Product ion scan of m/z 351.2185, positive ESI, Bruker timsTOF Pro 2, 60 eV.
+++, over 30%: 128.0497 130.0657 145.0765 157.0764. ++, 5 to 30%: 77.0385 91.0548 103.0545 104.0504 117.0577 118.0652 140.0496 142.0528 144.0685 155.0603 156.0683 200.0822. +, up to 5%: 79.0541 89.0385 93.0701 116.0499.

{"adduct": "[M+H]+", "neutral_mass": "350.2107", "formula": "C21H26N4O", "rdbe": "11", "smiles": "O=C(NCc1cnn(-c2ccccc2)c1)NC1CC2CC1C1CCCC21"}
